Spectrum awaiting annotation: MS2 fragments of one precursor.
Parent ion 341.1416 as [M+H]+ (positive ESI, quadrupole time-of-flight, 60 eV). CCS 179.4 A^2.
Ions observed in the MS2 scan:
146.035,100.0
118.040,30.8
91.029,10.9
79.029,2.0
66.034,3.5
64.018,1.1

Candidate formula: C18H17FN4O2
Structure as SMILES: O=C(c1cnn2cccnc12)N1CCC(Oc2cccc(F)c2)CC1
Compound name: 4-(3-fluorophenoxy)-1-{pyrazolo[1,5-a]pyrimidine-3-carbonyl}piperidine
